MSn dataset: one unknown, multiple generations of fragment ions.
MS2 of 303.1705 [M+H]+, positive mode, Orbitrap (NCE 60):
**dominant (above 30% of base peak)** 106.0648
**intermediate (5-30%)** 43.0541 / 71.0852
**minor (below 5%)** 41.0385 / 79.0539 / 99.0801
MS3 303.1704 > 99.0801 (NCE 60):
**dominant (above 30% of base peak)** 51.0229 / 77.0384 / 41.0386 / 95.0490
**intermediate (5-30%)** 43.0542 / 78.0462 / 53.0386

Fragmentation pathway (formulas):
C17H23N2O3+ -(C11H12N2O2)-> C6H11O+
Top-ranked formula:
C17H22N2O3
Name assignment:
N-[(2,5-dioxopyrrolidin-1-yl)methyl]-N-phenylhexanamide
Translate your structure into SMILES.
c1cccc(N(CN2C(=O)CCC2=O)C(=O)CCCCC)c1
